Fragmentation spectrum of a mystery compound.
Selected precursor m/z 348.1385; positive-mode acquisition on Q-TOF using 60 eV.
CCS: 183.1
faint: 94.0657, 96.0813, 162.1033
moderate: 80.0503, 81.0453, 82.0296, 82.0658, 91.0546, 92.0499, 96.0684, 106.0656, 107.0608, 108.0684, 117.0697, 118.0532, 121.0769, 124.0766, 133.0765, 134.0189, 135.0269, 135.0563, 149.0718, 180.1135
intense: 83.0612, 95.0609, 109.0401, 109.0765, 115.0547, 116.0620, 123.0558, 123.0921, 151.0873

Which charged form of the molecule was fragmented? [M+H]+
Predicted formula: C17H21N3O3S
Best-matching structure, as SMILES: c1(C(C)C)nn(C)cc1C(=O)NCC1CS(=O)(=O)c2ccccc21
